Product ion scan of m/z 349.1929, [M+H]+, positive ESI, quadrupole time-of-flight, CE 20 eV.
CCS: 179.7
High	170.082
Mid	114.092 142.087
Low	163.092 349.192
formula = C19H25FN2O3
fragments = 170.082 C8H12NO3+, 142.087 C7H12NO2+, 114.092 C6H12NO+
groups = amide; lactam; alcohol; benzene ring; aryl fluoride
name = N-({1-[(4-fluorophenyl)methyl]cyclopropyl}methyl)-2-(3-hydroxy-2-oxoazepan-1-yl)acetamide
smiles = O=C(CN1CCCCC(O)C1=O)NCC1(Cc2ccc(F)cc2)CC1
